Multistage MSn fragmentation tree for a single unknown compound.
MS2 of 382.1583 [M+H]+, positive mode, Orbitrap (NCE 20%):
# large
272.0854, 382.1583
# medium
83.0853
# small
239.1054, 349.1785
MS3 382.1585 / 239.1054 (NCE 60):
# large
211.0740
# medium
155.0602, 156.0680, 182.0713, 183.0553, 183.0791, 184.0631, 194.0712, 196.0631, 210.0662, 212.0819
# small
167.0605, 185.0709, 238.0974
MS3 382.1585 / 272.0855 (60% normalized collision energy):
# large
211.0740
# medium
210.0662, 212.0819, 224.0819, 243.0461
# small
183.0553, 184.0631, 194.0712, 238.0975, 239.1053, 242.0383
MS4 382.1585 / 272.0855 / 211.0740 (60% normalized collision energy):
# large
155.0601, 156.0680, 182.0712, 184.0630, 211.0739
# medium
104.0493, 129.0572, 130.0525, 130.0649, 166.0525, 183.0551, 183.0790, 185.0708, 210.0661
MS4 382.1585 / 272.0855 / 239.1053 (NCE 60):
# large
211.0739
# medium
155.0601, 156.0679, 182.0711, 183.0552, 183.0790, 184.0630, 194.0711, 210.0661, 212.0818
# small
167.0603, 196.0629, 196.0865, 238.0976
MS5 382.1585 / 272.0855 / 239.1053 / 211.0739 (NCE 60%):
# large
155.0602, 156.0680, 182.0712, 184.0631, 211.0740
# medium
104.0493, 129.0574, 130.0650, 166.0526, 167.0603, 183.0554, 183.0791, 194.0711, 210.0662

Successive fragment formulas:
C21H24N3O2S+, minus C7H11OS gives C14H13N3O+
C21H24N3O2S+, minus C7H10O gives C14H14N3OS+, minus HS gives C14H13N3O+, minus C2H4 gives C12H9N3O+
{"formula": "C21H23N3O2S", "smiles": "CCN1C(=O)c2cccnc2Sc2cc(NC(=O)C3CCCCC3)ccc21", "name": "N-(6-ETHYL-5-OXO-5,6-DIHYDROPYRIDO[2,3-B][1,5]BENZOTHIAZEPIN-9-YL)CYCLOHEXANECARBOXAMIDE"}
